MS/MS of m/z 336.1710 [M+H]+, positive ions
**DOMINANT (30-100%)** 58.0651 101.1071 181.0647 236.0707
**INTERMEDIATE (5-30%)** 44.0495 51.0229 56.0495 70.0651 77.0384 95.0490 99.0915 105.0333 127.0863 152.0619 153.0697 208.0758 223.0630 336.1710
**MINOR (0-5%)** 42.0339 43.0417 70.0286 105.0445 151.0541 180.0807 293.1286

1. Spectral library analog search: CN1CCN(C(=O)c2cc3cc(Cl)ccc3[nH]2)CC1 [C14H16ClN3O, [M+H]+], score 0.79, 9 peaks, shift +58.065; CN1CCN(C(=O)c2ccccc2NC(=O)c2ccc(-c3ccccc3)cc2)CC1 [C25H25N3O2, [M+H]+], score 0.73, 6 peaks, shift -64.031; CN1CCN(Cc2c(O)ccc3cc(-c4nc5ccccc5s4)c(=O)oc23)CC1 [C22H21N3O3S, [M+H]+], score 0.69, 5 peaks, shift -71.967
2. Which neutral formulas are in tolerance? C20H21N3O2 (+1.0 ppm), C15H24F3N3S (-1.7 ppm), C10H19F2N9O2 (+2.2 ppm), C8H24F2N7O3P (-2.7 ppm), C15H21F4N3O (+4.9 ppm); 20 CHNOPSFCl formulas within 5 ppm
3. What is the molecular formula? C20H21N3O2
4. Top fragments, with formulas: 236.0707 C15H10NO2+, 101.1071 C5H13N2+, 58.0651 C3H8N+
5. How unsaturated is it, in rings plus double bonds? 12
6. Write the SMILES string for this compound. CN1CCN(C(=O)c2cc3cc(Oc4ccccc4)ccc3[nH]2)CC1
7. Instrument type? Orbitrap ID-X, MSn scans merged into one pseudo-MS2
8. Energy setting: merged NCE 20/30/40/60
